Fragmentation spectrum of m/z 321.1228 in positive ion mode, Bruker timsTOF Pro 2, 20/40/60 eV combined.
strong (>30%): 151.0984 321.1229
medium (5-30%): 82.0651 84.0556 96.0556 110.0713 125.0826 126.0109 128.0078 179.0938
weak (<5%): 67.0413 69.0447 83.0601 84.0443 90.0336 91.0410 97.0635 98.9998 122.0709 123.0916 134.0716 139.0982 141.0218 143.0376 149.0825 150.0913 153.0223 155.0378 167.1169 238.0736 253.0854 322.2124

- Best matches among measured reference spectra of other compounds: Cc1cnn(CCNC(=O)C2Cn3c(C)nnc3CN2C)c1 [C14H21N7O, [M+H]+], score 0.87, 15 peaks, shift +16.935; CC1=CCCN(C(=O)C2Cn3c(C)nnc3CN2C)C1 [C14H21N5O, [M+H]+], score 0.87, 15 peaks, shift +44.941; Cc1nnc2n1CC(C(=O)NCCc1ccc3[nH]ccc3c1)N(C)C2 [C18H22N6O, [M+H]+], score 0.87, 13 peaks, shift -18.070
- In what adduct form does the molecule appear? [M+H]+
- Neutral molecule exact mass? 320.1152
- Which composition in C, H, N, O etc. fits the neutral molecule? C14H17ClN6O
- Note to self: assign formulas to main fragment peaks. 151.0984 C7H11N4+, 126.0109 C6H5ClN+, 125.0826 C5H9N4+, 110.0713 C5H8N3+, 84.0556 C3H6N3+
- Which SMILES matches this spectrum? Cc1nnc2n1CC(C(=O)NCc1ccc(Cl)cn1)N(C)C2
